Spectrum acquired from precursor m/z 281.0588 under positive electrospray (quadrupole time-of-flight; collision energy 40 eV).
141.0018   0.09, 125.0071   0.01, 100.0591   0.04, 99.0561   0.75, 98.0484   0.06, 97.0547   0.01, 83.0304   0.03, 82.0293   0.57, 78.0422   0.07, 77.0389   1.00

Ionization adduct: [M+H]+. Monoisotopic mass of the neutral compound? 280.0518. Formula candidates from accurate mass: C11H14ClFO5 (+0.5 ppm), C12H12N2O4S (-0.9 ppm), C13H8N6S (-5.7 ppm), C9H10F6O3 (-6.7 ppm), C8H8N8O2S (+8.7 ppm); 52 CHNOPSFCl formulas within 10 ppm. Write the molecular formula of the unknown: C12H12N2O4S. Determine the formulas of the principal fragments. 141.0018 C6H5O2S+, 99.0561 C4H7N2O+, 98.0484 C4H6N2O+, 82.0293 C4H4NO+, 77.0389 C6H5+. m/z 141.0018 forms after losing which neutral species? C6H8N2O2. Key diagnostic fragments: 77.0389 = phenyl. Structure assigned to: 2-(benzenesulfonyl)-N-(3-methyl-1,2-oxazol-5-yl)acetamide. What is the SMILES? Cc1cc(NC(=O)CS(=O)(=O)c2ccccc2)on1.
